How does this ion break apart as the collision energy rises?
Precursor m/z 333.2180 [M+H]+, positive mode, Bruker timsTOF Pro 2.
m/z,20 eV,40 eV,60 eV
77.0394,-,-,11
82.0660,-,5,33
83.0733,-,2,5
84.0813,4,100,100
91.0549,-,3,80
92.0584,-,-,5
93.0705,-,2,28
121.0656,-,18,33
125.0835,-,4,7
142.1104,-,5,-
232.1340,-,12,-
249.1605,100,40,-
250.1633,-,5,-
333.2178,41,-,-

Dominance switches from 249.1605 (C14H21N2O2+) to 84.0813 (C5H10N+) across the collision energy range.
- Main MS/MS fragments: 249.1605 C14H21N2O2+, 232.1340 C14H18NO2+, 121.0656 C8H9O+, 93.0705 C7H9+, 91.0549 C7H7+, 84.0813 C5H10N+, 82.0660 C5H8N+, 77.0394 C6H5+
- Determine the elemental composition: C19H28N2O3
- Canonical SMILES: Cc1ccc(OCC(=O)NC2CCN(C(=O)CC(C)C)CC2)cc1
